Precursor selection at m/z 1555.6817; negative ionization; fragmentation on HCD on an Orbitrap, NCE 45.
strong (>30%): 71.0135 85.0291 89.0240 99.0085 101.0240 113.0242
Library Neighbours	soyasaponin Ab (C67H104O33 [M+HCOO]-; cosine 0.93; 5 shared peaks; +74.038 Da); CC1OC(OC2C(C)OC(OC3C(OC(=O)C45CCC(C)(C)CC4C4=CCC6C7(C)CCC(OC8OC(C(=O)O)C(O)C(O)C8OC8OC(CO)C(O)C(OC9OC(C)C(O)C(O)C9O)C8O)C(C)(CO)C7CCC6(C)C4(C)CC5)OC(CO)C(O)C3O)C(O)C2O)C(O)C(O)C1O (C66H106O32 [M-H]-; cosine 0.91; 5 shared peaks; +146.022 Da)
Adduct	[M-H]-
Formula	C71H112O37
Fragments	113.0242 C5H5O3-, 99.0085 C4H3O3-, 71.0135 C3H3O2-
Diagnostic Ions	113.0242 = hexuronic-acid or hexose ring fragment
Class	Lipids and lipid-like molecules > Prenol lipids > Terpene glycosides
Np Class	Terpenoids / Triterpenoids / Oleanane triterpenoids
Smiles	CC1OC(OC2C(C)OC(OC(=O)C34CCC(C)(C)CC3C3=CCC5C6(C)CCC(OC7OC(C(=O)O)C(O)C(O)C7OC7OC(CO)C(O)C(O)C7O)C(C)(C=O)C6CCC5(C)C3(C)CC4O)C(OC3OC(C)C(OC4OCC(O)C(OC5OC(CO)C(O)C(O)C5O)C4O)C(O)C3O)C2O)C(O)C(O)C1O
